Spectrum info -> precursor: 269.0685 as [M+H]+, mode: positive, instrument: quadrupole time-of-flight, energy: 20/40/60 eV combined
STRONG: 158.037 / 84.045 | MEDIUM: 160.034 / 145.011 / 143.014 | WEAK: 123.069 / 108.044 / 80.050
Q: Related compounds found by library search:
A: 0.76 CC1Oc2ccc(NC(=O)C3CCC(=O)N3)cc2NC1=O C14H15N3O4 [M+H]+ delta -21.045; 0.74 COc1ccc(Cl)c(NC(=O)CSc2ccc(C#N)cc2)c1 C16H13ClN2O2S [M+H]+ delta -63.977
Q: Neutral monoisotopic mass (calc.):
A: 268.0615
Q: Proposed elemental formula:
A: C12H13ClN2O3
Q: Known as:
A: N-(5-chloro-2-methoxyphenyl)-5-oxopyrrolidine-2-carboxamide
Q: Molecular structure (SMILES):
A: COc1ccc(Cl)cc1NC(=O)C1CCC(=O)N1
